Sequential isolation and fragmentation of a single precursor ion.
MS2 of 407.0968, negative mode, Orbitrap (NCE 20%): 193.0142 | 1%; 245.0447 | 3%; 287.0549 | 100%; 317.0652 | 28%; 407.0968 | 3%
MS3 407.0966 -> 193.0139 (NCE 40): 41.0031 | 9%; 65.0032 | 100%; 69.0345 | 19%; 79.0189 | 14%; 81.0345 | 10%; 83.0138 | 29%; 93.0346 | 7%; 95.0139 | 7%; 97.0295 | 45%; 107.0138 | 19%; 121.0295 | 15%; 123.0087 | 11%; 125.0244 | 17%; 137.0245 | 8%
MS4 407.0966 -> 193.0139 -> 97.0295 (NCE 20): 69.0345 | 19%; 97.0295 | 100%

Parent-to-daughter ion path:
C19H19O10- -(C10H14O5)-> C9H5O5- -(C4O3)-> C5H5O2-
{"adduct": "[M-H]-", "formula": "C19H20O10", "class": "Organooxygen compounds / Carbohydrates and carbohydrate conjugates", "name": "Iriflophenone 3-C-glucoside", "smiles": "O=C(c1ccc(O)cc1)c1c(O)cc(O)c(C2OC(CO)C(O)C(O)C2O)c1O", "reported_from": "Aquilaria sinensis"}
